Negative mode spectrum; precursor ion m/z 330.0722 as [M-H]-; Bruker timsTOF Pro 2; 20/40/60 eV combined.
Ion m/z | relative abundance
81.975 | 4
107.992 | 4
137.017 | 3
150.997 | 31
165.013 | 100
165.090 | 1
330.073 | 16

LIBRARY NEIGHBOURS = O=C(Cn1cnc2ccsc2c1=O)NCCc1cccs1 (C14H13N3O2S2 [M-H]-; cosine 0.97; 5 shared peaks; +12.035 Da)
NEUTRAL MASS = 331.0791
FORMULA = C16H14FN3O2S
FRAGMENTS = 165.013 C7H5N2OS-, 150.997 C6H3N2OS-, 137.017 C6H5N2S-
GROUPS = amide; benzene ring; thiophene; pyrimidine; aryl fluoride
SMILES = O=C(Cn1cnc2ccsc2c1=O)NCCc1ccc(F)cc1
NAME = N-[2-(4-fluorophenyl)ethyl]-2-{4-oxo-3H,4H-thieno[3,2-d]pyrimidin-3-yl}acetamide
